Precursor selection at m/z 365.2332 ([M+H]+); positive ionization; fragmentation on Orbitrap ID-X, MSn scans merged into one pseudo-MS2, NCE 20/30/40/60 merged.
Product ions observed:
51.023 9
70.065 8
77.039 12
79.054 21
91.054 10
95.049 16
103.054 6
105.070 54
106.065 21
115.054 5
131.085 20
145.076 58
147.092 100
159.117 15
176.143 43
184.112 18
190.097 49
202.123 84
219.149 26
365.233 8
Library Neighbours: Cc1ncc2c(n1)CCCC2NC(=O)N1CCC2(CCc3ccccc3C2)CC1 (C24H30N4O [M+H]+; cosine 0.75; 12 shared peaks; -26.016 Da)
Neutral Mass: 364.2263
Candidate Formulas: C22H36S2 (+0.2 ppm), C18H33FO6 (-0.5 ppm), C22H28N4O (-1.1 ppm), C21H32O5 (+2.6 ppm), C19H29FN4O2 (-4.2 ppm); 15 CHNOPSFCl formulas within 5 ppm
Formula: C22H28N4O
Fragments: 202.123 C13H16NO+, 147.092 C9H11N2+, 145.076 C9H9N2+
Smiles: Cc1ccc(CC2CCCN2C(=O)NC2CCCc3nc(C)ncc32)cc1
